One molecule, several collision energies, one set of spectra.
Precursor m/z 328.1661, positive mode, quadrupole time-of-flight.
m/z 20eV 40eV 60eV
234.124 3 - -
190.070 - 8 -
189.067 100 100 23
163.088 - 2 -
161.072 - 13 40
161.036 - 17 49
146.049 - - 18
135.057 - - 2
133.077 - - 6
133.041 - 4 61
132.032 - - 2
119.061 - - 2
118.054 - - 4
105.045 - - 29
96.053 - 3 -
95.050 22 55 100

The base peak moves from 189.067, C10H9N2O2+, at the lowest energy to 95.050, C6H7O+, at the highest.
adduct	[M+H]+
fragments	189.067 C10H9N2O2+; 161.072 C9H9N2O+; 161.036 C8H5N2O2+; 146.049 C8H6N2O+; 133.041 C7H5N2O+; 105.045 C6H5N2+; 95.050 C6H7O+
formula	C18H21N3O3
smiles	CCN(Cc1occc1C)C(=O)c1ccc2c(c1)[nH]c(=O)n2CC
